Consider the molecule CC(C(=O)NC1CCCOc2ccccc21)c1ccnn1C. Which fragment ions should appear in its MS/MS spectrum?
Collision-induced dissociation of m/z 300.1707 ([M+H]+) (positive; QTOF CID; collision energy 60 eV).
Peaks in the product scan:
- +++ (>30%): 109.0764 [C6H9N2+] 91.0546 [C7H7+] 107.0498 [C7H7O+]
- ++ (5-30%): 132.0573 [C7H6N3+] 131.0496 [C9H7O+] 77.0391 [C6H5+] 128.0627 [C10H8+] 119.0864 [C9H11+] 95.0608 [C5H7N2+] 94.0529 [C5H6N2+]
- + (<5%): 147.0805 [C10H11O+] 82.0655 [C5H8N+] 127.0546 [C10H7+] 117.0706 [C9H9+] 115.0552 [C9H7+] 103.0544 [C8H7+] 79.0547 [C6H7+] 81.0450 [C4H5N2+] 104.0621 [C8H8+] 83.0608 [C4H7N2+]
